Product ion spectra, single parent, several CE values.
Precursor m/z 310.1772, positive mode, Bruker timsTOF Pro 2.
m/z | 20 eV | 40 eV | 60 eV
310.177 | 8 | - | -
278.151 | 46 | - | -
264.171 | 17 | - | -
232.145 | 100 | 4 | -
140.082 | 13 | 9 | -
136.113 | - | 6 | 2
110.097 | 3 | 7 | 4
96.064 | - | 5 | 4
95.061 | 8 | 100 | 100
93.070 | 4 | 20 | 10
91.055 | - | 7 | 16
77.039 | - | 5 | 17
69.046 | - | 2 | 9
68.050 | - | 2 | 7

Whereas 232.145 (C13H18N3O+) is the most intense fragment under gentle conditions, 95.061 (C5H7N2+) prevails under harsh ones.
1. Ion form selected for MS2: [M+H]+
2. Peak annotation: 278.151 C14H20N3O3+, 264.171 C14H22N3O2+, 232.145 C13H18N3O+, 140.082 C6H10N3O+, 95.061 C5H7N2+, 93.070 C7H9+, 91.055 C7H7+, 77.039 C6H5+
3. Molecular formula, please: C15H23N3O4
4. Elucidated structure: COC1CCCC(C(NC(=O)C(C)n2cccn2)C(=O)O)C1
